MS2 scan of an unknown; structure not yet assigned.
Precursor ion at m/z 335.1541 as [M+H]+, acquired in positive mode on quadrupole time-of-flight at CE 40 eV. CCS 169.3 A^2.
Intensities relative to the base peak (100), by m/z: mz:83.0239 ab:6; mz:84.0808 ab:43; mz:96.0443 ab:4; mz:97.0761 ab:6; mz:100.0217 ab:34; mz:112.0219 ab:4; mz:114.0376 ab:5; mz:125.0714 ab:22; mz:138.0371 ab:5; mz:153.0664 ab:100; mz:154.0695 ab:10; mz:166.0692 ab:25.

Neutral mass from [M+H]+: 335.1541 - 1.0073 = 334.1468 Da.
Candidate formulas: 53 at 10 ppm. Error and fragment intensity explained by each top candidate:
C16H22N4O2S +1.4 ppm, 100%
C13H23FN4O3S -2.0 ppm, 100%
C14H27N2O3PS -3.5 ppm, 100%
C15H27ClN2O2S -4.0 ppm, 100%
Tie-break: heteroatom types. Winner C16H22N4O2S (+1.4 ppm, RDBE 8); runner-up C13H23FN4O3S needs more element kinds.
Explaining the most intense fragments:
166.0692 C9H12NS+, loss of C7H11N3O2
153.0664 C7H9N2O2+, loss of C9H14N2S
125.0714 C6H9N2O+, loss of C10H14N2OS
100.0217 C4H6NS+, loss of C12H17N3O2
84.0808 C5H10N+, loss of C11H13N3O2S; tetrahydropyridinium (piperidine type)
Substructure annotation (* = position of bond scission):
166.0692 *CCCCC(*)c1nc(C)cs1
153.0664 *C(=O)CCCc1nc(C)no1
125.0714 *CCCc1nc(C)no1
100.0217 *c1nc(C)cs1
Everything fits Cc1csc(C2CCCCN2C(=O)CCCc2nc(C)no2)n1, a C16H22N4O2S molecule.
